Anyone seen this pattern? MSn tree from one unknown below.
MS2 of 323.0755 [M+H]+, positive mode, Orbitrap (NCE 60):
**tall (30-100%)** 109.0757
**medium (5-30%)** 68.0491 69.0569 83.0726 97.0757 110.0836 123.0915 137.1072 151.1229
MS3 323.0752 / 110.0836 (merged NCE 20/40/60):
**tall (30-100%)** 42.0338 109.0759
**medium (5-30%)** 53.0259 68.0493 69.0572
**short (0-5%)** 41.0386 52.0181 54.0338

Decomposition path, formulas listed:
C15H20BrN2O+, minus C9H10BrO gives C6H10N2+
1. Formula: C15H19BrN2O
2. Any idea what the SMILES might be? Cc1n[nH]c(C)c1CCCCOc1ccc(Br)cc1
